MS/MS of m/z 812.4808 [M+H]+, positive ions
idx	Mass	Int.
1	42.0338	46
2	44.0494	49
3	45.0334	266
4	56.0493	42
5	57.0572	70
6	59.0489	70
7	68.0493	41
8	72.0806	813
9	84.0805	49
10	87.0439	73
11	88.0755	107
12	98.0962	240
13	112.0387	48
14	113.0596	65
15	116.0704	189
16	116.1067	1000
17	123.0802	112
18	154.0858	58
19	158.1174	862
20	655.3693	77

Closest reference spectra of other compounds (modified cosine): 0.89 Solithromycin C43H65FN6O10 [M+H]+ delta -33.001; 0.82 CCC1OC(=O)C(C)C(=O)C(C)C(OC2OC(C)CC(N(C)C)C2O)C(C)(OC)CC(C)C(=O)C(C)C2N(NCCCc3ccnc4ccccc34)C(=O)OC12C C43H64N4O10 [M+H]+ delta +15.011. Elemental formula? C43H65N5O10. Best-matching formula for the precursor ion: C43H66N5O10+. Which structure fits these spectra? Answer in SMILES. CCC1OC(=O)C(C)C(=O)C(C)C(OC2OC(C)CC(N(C)C)C2O)C(C)(OC)CC(C)C(=O)C(C)C2N(CCCCn3cnc(-c4cccnc4)c3)C(=O)OC12C. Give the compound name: Telithromycin. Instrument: Orbitrap ID-X, MSn scans merged into one pseudo-MS2. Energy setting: merged NCE 20/30/40/60.
